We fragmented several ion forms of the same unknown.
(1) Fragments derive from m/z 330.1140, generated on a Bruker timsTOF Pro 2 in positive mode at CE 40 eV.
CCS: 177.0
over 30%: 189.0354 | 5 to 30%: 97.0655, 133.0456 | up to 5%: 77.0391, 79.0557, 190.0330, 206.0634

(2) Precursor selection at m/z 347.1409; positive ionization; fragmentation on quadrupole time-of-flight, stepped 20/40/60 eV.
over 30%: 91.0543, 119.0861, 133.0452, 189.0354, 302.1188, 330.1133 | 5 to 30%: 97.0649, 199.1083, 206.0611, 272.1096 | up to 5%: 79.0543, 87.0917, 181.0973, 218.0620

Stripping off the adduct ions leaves 346.1333 from 330.1140 as [M+H-NH3]+, 346.1336 from 347.1409 as [M+H]+.
Which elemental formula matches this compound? C18H19FN2O4. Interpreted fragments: from the [M+H-NH3]+ precursor, 189.0354 C11H6FO2+; 133.0456 C9H6F+; 97.0655 C6H9O+. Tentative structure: NC(=O)C1(CNC(=O)c2ccc(-c3ccccc3F)o2)CCOCC1.
